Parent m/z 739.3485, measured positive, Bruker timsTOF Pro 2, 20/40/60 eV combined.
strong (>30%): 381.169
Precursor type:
[2M+Na]+
Identify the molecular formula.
C19H23FN4O2
Annotated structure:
CCOc1c(F)cccc1C(=O)N1CCCC1c1ccc(N(C)C)nn1
